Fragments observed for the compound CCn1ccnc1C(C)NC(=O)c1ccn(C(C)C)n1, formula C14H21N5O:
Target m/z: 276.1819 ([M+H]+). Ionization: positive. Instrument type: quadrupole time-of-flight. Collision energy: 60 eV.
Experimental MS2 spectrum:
95.0610 (100, C5H7N2+), 123.0926 (20, C7H11N2+), 95.0246 (17, C4H3N2O+), 108.0689 (7, C6H8N2+), 107.0612 (4, C6H7N2+)
Ion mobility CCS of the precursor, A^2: 169.8
